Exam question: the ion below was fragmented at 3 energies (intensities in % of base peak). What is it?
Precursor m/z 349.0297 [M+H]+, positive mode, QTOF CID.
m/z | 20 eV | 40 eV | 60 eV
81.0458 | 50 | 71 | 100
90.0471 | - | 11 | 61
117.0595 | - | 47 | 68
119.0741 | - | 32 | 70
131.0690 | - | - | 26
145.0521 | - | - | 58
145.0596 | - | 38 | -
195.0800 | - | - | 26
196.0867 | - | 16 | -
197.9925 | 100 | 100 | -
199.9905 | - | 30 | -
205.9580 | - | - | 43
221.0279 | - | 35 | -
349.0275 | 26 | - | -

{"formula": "C14H13BrN4O2", "smiles": "O=C(NCc1cc[nH]n1)C(=O)N1CCc2ccc(Br)cc21"}
